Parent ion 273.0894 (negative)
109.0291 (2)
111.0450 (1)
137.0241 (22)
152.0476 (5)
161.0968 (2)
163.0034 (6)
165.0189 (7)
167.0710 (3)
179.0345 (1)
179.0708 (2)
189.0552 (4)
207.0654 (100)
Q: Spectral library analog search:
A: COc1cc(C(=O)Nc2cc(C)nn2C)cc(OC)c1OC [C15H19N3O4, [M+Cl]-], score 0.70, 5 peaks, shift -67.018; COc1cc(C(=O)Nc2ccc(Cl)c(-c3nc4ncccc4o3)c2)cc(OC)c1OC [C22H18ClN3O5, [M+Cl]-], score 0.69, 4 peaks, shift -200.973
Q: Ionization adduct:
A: [M+Cl]-
Q: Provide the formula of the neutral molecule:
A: C13H18O4
Q: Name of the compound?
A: Deoxyphomalone
Q: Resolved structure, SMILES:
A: CCCC(=O)c1c(OC)cc(O)c(CC)c1O
Q: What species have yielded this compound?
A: Leptosphaeria etheridgei
Q: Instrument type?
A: Orbitrap ID-X
Q: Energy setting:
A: 60% (normalized)
